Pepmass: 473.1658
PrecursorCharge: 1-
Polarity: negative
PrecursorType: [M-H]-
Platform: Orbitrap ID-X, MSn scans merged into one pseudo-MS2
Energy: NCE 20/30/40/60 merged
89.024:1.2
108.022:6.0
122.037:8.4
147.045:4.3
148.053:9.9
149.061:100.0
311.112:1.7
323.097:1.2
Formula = C21H30O12
Precursor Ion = C21H29O12-
Fragments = 149.061 C9H9O2-; 148.053 C9H8O2-; 108.022 C6H4O2-
Class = Carbohydrates and carbohydrate conjugates
Np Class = Shikimates and Phenylpropanoids; Phenylpropanoids (C6-C3)
Smiles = C=CCc1ccc(OC2OC(CO)C(O)C(O)C2O)c(OC2OC(CO)C(O)C(O)C2O)c1
Name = 3,4-Dihydroxyallylbenzene 3,4-di-O-glucoside
Reported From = Piper retrofractum, Alpinia officinarum
